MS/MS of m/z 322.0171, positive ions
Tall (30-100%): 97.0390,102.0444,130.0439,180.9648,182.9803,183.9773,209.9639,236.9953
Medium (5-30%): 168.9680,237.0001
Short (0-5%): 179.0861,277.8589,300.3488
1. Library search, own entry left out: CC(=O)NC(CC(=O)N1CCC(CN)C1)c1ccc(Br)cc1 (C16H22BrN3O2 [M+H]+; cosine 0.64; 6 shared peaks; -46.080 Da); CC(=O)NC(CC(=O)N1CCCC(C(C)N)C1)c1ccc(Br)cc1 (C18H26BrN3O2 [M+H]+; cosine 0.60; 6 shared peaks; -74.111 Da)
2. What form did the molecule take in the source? [M+H]+
3. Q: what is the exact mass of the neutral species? 321.0113
4. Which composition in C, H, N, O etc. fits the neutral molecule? C13H12BrN3O2
5. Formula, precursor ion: C13H13BrN3O2+
6. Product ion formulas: 183.9773 C7H7BrN+, 182.9803 C8H8Br+, 180.9648 C8H6Br+
7. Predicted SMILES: N#CCCN1C(=O)CC(c2cccc(Br)c2)NC1=O
8. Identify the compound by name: 3-[(4R)-4-(3-bromophenyl)-2,6-dioxo-1,3-diazinan-1-yl]propanenitrile
9. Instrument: Bruker timsTOF Pro 2
10. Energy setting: 40 eV
11. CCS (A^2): 165.3
